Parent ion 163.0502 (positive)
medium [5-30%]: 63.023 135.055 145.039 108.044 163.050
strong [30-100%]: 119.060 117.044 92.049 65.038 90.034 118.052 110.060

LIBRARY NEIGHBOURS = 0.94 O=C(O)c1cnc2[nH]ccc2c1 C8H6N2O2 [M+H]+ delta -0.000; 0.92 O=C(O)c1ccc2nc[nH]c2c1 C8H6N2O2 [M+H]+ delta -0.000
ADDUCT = [M+H]+
NEUTRAL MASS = 162.0429
FORMULA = C8H6N2O2
PRECURSOR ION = C8H7N2O2+
RDBE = 7
SMILES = O=C(O)c1c[nH]c2ncccc12
NAME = 1H-Pyrrolo[2,3-b]pyridine-3-carboxylic acid
INSTRUMENT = Orbitrap ID-X
COLLISION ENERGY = NCE 60
